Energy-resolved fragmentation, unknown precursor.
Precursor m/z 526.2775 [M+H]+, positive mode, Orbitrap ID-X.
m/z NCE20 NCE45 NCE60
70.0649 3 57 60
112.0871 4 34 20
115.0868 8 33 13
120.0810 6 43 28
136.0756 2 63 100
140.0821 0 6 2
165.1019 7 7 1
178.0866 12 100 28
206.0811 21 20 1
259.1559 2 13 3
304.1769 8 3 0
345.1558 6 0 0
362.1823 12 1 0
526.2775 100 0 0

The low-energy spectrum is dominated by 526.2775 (C26H36N7O5+), the high-energy spectrum by 136.0756 (C8H10NO+).
Fragments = 362.1823 C17H24N5O4+, 259.1559 C14H19N4O+, 206.0811 C11H12NO3+, 178.0866 C10H12NO2+, 136.0756 C8H10NO+, 120.0810 C8H10N+, 112.0871 C5H10N3+, 70.0649 C4H8N+
Formula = C26H35N7O5
Smiles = CC(=O)NC(Cc1ccc(O)cc1)C(=O)NC(CCCN=C(N)N)C(=O)NC(Cc1ccccc1)C(N)=O
Name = DTP3
